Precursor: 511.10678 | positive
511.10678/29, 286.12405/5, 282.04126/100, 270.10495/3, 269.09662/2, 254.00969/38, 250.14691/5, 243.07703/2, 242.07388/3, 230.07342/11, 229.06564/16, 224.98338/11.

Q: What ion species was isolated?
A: [M+H]+
Q: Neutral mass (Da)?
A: 510.0992
Q: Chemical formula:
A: C24H22ClF3N2O3S
Q: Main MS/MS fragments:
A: 282.04126 C10H11F3NO3S+, 254.00969 C8H7F3NO3S+, 230.07342 C14H13ClN+
Q: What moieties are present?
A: aniline nitrogen, sulfonamide, benzene ring, trifluoromethyl, aryl chloride
Q: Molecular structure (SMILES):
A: O=S(=O)(NCCCN1c2ccccc2CCc2ccc(Cl)cc21)c1ccc(OC(F)(F)F)cc1
Q: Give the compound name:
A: RTC-5
Q: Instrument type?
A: Orbitrap ID-X
Q: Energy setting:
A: NCE 20
